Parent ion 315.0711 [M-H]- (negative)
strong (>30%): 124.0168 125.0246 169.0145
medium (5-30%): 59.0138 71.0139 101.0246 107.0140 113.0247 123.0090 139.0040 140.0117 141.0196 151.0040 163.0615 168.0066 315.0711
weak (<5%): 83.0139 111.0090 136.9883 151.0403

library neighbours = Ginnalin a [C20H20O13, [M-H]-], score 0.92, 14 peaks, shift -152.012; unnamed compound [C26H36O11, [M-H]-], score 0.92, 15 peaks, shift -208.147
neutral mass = 316.0794
candidate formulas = C14H17FO5S (+1.0 ppm), C14H15ClF2N2O2 (-2.0 ppm), C13H16O9 (-3.3 ppm), C15H19ClFO2P (-3.6 ppm), C9H13ClN8O3 (-4.9 ppm); 33 CHNOPSFCl formulas within 5 ppm
formula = C13H16O9
precursor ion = C13H15O9-
fragments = 169.0145 C7H5O5-, 151.0040 C7H3O4-, 125.0246 C6H5O3-, 124.0168 C6H4O3-, 123.0090 C6H3O3-
name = Ginnalin C
smiles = OCC1OCC(OC(=O)c2cc(O)c(O)c(O)c2)C(O)C1O
instrument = Orbitrap ID-X
collision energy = 45% (normalized)
